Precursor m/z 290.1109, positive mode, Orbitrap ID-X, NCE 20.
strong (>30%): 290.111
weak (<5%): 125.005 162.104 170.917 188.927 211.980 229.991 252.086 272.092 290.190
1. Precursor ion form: [M+H]+
2. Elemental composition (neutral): C12H14F3N3O2
3. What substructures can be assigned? carboxylic acid; piperidine; pyrimidine; trifluoromethyl
4. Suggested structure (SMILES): Cc1nc(N2CCCC(C(=O)O)C2)cc(C(F)(F)F)n1
